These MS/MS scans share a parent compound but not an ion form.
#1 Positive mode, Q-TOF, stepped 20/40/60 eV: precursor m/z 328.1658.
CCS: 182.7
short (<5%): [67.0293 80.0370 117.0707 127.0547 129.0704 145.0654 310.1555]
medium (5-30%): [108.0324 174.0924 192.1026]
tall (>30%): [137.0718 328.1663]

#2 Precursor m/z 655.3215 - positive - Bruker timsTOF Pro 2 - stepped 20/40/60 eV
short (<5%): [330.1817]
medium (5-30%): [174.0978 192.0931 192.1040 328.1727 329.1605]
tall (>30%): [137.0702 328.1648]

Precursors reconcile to 327.1585 from 328.1658 as [M+H]+, 327.1571 from 655.3215 as [2M+H]+.
Question: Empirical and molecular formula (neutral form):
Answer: C18H21N3O3
Question: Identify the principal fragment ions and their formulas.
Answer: from the [2M+H]+ precursor, 328.1648 C18H22N3O3+, 137.0702 C7H9N2O+
Question: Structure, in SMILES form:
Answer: CCCc1cc(C(=O)N2CC(C(=O)O)C(c3ccccc3)C2)[nH]n1
